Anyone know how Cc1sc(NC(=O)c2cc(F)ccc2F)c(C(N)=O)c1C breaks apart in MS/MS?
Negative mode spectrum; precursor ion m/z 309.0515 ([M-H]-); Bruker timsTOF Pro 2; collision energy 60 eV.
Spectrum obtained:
|Ion m/z|INTENSITY|ion|
|:---|:---|:---|
|72.0002|25|C6-|
|73.0078|213|C6H-|
|93.0139|999|C6H2F-|
|113.0212|175|C6H3F2-|
|152.0172|20|C7H6NOS-|
CCS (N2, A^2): 165.6
